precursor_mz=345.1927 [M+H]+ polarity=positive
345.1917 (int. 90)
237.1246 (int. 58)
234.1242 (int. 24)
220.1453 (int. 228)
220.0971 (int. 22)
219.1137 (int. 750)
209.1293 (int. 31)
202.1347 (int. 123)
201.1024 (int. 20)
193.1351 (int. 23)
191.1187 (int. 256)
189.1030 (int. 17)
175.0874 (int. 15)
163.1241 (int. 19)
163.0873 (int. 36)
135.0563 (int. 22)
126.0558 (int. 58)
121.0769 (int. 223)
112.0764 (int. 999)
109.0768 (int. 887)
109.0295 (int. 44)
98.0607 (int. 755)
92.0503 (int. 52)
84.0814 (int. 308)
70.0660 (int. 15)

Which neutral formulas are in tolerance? C18H24N4O3 (+1.7 ppm), C15H30F2O4S (+6.2 ppm), C14H30ClFN2O4 (-6.9 ppm), C16H23F3N4O (+8.8 ppm); 43 CHNOPSFCl formulas within 10 ppm. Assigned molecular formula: C18H24N4O3. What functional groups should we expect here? amide, lactam, pyridine, piperidine. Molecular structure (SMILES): Cc1cccc(NC(=O)C2CCCN(C(=O)C3CCCC(=O)N3)C2)n1. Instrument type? Bruker timsTOF Pro 2. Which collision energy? 40 eV. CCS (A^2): 174.9.
